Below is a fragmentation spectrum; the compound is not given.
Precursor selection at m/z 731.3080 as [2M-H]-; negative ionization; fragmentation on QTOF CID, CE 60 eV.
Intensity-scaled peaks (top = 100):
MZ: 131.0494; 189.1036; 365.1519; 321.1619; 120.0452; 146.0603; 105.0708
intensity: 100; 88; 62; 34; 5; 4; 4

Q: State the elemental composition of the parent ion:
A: C42H43N4O8-
Q: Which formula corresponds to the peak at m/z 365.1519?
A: C21H21N2O4-
Q: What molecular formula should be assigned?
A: C21H22N2O4
Q: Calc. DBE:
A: 12
Q: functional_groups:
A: carboxylic acid; amide; benzene ring; piperazine
Q: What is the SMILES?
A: Cc1ccccc1CC(=O)N1CCN(C(=O)c2ccc(C(=O)O)cc2)CC1
Q: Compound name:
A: 4-{4-[2-(2-methylphenyl)acetyl]piperazine-1-carbonyl}benzoic acid
